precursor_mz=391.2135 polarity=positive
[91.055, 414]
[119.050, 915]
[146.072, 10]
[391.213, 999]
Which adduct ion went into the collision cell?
[M+H]+
Determine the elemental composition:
C23H26N4O2
Give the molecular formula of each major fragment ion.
119.050 C8H7O+; 91.055 C7H7+
Annotation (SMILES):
Cc1cccc(C(=O)N2CCC(C3OCCC3Nc3ccc(C#N)cn3)CC2)c1
Which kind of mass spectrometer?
Bruker timsTOF Pro 2
Collision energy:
20/40/60 eV combined
Collision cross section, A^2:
198.7
